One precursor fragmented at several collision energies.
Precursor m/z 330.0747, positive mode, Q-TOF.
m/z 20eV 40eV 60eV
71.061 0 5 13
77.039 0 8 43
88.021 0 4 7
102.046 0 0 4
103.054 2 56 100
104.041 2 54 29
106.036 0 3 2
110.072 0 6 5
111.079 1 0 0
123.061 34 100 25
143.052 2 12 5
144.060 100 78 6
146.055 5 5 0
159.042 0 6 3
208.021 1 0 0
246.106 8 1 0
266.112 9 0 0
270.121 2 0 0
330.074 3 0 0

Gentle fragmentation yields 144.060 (C5H10N3S+) as the main ion, while stronger fragmentation makes 103.054 (C8H7+) the main ion.
1. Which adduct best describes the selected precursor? [M+H]+
2. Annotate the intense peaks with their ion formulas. 144.060 C5H10N3S+; 143.052 C7H11OS+; 123.061 C8H8F+; 103.054 C8H7+; 77.039 C6H5+
3. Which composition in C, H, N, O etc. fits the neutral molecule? C13H16FN3O2S2
4. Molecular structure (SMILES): CC(c1ccccc1F)S(=O)(=O)Cc1nsc(N(C)C)n1
